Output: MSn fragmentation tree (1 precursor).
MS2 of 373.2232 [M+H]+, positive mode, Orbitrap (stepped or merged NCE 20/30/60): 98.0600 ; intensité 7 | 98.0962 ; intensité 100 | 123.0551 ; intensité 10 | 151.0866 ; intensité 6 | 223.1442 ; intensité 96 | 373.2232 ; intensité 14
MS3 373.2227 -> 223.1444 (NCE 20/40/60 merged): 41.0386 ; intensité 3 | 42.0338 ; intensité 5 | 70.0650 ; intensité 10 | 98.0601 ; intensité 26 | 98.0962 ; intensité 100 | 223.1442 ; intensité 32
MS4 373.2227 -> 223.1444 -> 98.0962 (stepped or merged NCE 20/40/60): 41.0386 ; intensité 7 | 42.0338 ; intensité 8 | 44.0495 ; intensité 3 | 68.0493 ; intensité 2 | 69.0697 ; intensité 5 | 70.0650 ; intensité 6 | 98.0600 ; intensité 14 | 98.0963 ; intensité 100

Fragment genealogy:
C20H29N4O3+ -(C8H10N2O)-> C12H19N2O2+ -(C6H7NO2)-> C6H12N+
Molecular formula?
C20H28N4O3
Proposed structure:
CN1CC(C(=O)N2CCC(COc3cc(C4CCC4)ncn3)CC2)CC1=O
